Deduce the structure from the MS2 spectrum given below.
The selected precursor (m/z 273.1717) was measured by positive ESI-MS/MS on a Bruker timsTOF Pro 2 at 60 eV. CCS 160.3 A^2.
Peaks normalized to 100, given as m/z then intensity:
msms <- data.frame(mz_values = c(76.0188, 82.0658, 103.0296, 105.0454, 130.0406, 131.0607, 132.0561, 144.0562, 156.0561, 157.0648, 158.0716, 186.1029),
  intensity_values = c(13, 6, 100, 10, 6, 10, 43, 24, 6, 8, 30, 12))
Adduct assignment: [M+H]+
What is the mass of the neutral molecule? 272.1637
Best-matching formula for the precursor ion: C15H21N4O+
Assigned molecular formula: C15H20N4O
From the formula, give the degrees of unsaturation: 8
Key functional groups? tertiary amine, aniline nitrogen, nitrile, pyridine, morpholine, pyrrolidine
Resolved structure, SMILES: N#Cc1cccc(N2CCCC2CN2CCOCC2)n1
